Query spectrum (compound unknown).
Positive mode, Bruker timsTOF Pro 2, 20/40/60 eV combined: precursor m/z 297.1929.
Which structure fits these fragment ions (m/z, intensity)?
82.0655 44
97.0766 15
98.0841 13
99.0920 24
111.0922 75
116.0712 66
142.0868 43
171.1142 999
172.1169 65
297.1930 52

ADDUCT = [M+H]+
FORMULA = C14H24N4O3
GROUPS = amide; methoxy; tertiary amine; piperazine
SMILES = COCC(=O)N1CCN(Cc2nnc(C(C)(C)C)o2)CC1
